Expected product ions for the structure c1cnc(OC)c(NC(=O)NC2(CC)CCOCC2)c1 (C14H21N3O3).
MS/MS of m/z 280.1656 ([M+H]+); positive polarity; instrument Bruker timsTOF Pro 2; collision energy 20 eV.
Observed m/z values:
[m/z: 110.048; height: 15 / m/z: 125.071; height: 100 / m/z: 151.051; height: 85 / m/z: 168.077; height: 52 / m/z: 280.166; height: 32]
